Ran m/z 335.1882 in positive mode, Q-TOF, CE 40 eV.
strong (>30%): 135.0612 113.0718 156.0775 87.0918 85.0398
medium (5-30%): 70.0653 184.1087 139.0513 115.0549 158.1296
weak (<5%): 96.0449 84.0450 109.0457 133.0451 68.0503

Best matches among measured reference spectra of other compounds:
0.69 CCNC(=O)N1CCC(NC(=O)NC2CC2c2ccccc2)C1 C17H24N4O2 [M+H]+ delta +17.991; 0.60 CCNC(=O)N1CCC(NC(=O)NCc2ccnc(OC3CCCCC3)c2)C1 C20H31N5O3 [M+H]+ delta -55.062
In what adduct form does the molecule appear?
[M+H]+
Which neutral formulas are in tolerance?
C17H23FN4O2 (+1.3 ppm), C20H22N4O (+4.7 ppm), C17H28F2O2S (+9.3 ppm); 31 CHNOPSFCl formulas within 10 ppm
Based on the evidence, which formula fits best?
C17H23FN4O2
Major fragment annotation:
156.0775 C6H10N3O2+; 135.0612 C9H8F+; 113.0718 C5H9N2O+
Class-specific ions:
109.0457 = fluorobenzyl; 70.0653 = pyrrolinium (proline/pyrrolidine immonium)
Anyone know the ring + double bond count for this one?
8
Structural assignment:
CCNC(=O)N1CCC(NC(=O)NC2CCc3ccc(F)cc32)C1
Assigned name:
N-ethyl-3-{[(6-fluoro-2,3-dihydro-1H-inden-1-yl)carbamoyl]amino}pyrrolidine-1-carboxamide
